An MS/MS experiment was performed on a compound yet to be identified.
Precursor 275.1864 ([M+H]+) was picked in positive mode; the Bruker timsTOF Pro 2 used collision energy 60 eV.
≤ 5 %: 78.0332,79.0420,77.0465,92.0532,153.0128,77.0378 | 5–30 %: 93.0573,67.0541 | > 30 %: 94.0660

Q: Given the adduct [M+H]+, what is the neutral mass? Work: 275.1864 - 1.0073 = 274.1791 Da.
Mass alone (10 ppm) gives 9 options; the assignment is C15H22N4O, error -0.9 ppm, RDBE 7.
Peak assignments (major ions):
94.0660 C6H8N+, loss of C9H15N3O
93.0573 C6H7N+, loss of C9H16N3O
79.0420 C5H5N+, loss of C10H18N3O
78.0332 C5H4N+, loss of C10H19N3O
67.0541 C5H7+, loss of C10H16N4O
Rough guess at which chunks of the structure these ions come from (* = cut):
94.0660 *Cc1ccn(C)c1
93.0573 *Cc1ccn(C)c1
79.0420 *c1ccn(C)c1
78.0332 *c1ccn(C)c1
The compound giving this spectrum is (2S,3S)-2-(1-methyl-1H-imidazol-2-yl)-N-[(1-methyl-1H-pyrrol-3-yl)methyl]oxan-3-amine, C15H22N4O, SMILES Cn1ccc(CNC2CCCOC2c2nccn2C)c1.
